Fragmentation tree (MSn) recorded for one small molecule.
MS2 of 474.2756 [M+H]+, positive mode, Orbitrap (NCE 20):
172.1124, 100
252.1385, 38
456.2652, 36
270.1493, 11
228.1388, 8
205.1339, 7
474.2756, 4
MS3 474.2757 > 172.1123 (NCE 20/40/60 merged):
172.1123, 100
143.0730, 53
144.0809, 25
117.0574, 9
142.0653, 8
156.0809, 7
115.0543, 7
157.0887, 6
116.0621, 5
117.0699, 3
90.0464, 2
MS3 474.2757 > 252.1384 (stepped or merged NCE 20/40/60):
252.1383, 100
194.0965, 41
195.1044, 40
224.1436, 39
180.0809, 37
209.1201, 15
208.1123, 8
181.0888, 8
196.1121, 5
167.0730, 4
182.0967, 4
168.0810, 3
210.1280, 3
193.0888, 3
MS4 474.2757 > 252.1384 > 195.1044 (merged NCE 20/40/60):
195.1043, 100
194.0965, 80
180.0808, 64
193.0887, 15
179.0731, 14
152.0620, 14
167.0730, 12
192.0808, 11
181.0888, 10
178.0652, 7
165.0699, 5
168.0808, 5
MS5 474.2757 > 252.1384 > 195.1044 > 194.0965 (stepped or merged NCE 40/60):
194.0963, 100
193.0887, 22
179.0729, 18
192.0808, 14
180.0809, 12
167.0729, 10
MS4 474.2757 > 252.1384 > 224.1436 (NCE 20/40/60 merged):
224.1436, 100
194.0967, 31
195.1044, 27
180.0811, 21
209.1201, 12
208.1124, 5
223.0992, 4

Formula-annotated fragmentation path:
C29H36N3O3+ -(C17H22N2O3)-> C12H14N+
C29H36N3O3+ -(C12H18N2O2)-> C17H18NO+ -(C3H5O)-> C14H13N+ -(H)-> C14H12N+
C29H36N3O3+ -(C12H18N2O2)-> C17H18NO+ -(CO)-> C16H18N+
{"formula": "C29H35N3O3", "smiles": "CCc1cccc2c3c([nH]c12)C(CC)(CC(=O)NCC1CC(=O)N(Cc2ccccc2)C1)OCC3"}
